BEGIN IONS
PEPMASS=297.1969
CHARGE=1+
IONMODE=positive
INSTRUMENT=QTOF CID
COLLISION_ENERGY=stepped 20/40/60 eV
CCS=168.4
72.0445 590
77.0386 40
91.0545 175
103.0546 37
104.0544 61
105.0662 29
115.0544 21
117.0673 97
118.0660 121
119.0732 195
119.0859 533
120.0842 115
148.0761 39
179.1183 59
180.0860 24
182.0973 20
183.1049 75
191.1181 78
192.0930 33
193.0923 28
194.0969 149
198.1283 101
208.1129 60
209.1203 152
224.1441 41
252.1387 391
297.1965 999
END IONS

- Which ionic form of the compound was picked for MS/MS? [M+H]+
- Empirical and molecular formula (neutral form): C19H24N2O
- What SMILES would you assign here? Cc1ccc(CCNc2cc(C(=O)N(C)C)ccc2C)cc1
